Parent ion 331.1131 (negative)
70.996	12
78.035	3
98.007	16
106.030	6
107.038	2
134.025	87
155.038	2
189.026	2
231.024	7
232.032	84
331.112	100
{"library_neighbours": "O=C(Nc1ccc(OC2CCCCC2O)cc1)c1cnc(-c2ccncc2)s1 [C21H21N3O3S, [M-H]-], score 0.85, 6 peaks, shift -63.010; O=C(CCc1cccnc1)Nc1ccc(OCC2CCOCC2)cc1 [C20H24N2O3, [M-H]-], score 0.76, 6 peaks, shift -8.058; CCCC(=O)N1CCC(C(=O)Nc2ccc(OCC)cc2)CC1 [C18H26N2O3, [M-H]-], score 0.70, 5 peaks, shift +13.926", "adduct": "[M-H]-", "formula": "C17H20N2O3S", "fragments": "232.032 C11H8N2O2S-; 134.025 C7H4NO2-; 98.007 C4H4NS-", "smiles": "Cc1ncsc1C(=O)Nc1ccc(OC2CCCCC2O)cc1", "name": "N-{4-[(2-hydroxycyclohexyl)oxy]phenyl}-4-methyl-1,3-thiazole-5-carboxamide", "instrument": "Bruker timsTOF Pro 2", "collision_energy": "stepped 20/40/60 eV", "ccs": "187.9"}
